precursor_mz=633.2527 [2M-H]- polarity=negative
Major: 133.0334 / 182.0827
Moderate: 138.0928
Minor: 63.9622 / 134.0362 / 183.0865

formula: C14H23NO5S
fragments: 182.0827 C9H12NO3-; 138.0928 C8H12NO-; 133.0334 C5H9O2S-; 63.9622 O2S-
name: 1-[3-(cyclopentanesulfonyl)propanoyl]piperidine-3-carboxylic acid
smiles: O=C(O)C1CCCN(C(=O)CCS(=O)(=O)C2CCCC2)C1
instrument: Bruker timsTOF Pro 2
collision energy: 60 eV
ccs: 237.8
